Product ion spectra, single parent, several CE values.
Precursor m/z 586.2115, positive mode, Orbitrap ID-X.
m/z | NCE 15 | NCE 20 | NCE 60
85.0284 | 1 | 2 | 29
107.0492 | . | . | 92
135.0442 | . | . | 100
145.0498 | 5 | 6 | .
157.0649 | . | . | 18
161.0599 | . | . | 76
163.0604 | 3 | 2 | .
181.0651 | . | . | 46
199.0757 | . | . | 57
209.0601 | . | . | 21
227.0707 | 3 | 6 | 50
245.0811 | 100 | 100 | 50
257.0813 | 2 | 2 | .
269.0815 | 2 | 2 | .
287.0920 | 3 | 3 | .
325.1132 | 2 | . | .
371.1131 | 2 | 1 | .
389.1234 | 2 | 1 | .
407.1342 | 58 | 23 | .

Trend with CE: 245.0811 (C14H13O4+) dominant early, 135.0442 (C8H7O2+) dominant late.
1. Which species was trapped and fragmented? [M+NH4]+
2. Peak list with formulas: 407.1342 C20H23O9+, 245.0811 C14H13O4+, 227.0707 C14H11O3+, 209.0601 C14H9O2+, 199.0757 C13H11O2+, 181.0651 C13H9O+, 161.0599 C10H9O2+, 135.0442 C8H7O2+
3. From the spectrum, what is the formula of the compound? C26H32O14
4. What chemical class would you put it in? Phenylpropanoids and polyketides > Stilbenes > Stilbene glycosides
5. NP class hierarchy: Shikimates and Phenylpropanoids; Stilbenoids
6. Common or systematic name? Mulberroside A
7. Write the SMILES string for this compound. OCC1OC(Oc2cc(O)cc(C=Cc3ccc(OC4OC(CO)C(O)C(O)C4O)cc3O)c2)C(O)C(O)C1O
8. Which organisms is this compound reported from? Morus alba, Morus nigra and others
